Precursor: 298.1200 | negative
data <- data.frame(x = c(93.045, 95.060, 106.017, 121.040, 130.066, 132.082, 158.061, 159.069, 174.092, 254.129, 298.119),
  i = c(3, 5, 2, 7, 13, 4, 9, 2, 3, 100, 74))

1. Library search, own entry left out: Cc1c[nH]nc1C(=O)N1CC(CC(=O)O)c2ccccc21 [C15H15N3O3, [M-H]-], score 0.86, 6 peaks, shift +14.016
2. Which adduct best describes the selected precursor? [M-H]-
3. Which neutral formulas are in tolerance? C16H17N3O3 (+1.0 ppm), C9H17N9OS (-1.3 ppm), C9H23ClN5O2P (-1.7 ppm), C11H20F3N3OS (-2.1 ppm), C16H20ClF2N (+6.8 ppm); 32 CHNOPSFCl formulas within 10 ppm
4. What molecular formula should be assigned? C16H17N3O3
5. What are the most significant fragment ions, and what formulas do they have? 254.129 C15H16N3O-; 174.092 C11H12NO-; 158.061 C10H8NO-; 132.082 C9H10N-; 130.066 C9H8N-; 121.040 C6H5N2O-; 95.060 C5H7N2-
6. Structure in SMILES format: Cn1cc(CC(=O)N2CCc3c(cccc3C(=O)O)C2)cn1
7. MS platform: Bruker timsTOF Pro 2
8. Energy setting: stepped 20/40/60 eV
9. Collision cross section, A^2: 190.6
